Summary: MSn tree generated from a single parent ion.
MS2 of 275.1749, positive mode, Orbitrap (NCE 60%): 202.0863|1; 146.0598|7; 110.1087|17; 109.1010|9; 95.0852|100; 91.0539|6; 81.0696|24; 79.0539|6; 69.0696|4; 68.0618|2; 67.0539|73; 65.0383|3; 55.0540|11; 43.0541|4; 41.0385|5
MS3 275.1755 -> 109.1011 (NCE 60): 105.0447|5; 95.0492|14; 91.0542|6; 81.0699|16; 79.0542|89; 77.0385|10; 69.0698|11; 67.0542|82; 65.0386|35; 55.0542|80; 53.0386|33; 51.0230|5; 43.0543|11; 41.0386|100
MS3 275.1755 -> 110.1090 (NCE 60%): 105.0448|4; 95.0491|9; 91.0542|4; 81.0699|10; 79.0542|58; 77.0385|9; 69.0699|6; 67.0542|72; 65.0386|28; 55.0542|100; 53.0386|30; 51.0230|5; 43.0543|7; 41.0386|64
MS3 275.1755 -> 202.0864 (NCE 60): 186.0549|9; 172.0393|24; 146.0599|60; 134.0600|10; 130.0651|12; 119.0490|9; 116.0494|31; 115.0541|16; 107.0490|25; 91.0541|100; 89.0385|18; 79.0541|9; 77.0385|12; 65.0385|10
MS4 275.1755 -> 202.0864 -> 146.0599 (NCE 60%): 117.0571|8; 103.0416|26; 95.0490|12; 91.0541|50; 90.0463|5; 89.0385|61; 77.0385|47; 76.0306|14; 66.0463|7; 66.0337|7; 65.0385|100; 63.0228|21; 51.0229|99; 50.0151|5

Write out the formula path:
C16H23N2O2+ -(C8H10N2O2)-> C8H13+
C16H23N2O2+ -(C8H9N2O2)-> C8H14+
C16H23N2O2+ -(C4H11N)-> C12H12NO2+ -(C3H4O)-> C9H8NO+
adduct: [M+H]+
formula: C16H22N2O2
smiles: O(c1ccc(C#N)c(OC)c1)C1C(C)(C)C(N)C1(C)C
